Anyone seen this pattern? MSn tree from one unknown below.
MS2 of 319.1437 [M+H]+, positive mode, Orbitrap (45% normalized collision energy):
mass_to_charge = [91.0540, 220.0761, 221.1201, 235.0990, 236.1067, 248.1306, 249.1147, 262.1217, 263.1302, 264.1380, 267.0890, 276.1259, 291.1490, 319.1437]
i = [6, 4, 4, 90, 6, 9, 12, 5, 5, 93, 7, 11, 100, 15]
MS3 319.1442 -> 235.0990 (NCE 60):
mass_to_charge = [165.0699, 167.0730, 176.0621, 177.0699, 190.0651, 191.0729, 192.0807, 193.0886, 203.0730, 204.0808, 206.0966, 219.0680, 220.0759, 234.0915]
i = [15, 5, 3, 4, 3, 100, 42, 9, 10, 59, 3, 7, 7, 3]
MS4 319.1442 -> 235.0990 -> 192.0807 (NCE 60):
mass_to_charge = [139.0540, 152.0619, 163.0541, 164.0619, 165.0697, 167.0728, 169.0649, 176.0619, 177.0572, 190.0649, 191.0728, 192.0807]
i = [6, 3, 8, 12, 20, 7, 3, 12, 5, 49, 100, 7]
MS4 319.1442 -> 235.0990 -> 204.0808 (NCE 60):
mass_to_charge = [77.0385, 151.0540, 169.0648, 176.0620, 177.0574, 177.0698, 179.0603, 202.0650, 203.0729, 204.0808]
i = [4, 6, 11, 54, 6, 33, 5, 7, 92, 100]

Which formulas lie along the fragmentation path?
C20H19N2O2+ -(C4H6NO)-> C16H13NO+ -(C2H3O)-> C14H10N+
C20H19N2O2+ -(C4H6NO)-> C16H13NO+ -(CH3O)-> C15H10N+
{"formula": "C20H18N2O2", "smiles": "COc1cccc(-c2cc(C(=O)NC3CC3)c3ccccc3n2)c1"}
